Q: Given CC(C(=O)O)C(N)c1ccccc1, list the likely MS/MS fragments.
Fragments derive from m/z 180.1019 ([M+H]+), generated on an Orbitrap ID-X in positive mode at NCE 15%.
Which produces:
#m/z	intensity
57.0332	705
79.0539	21
91.0539	193
107.0487	999
119.0851	136
135.0801	39
145.0644	29
163.0750	347
180.1017	65
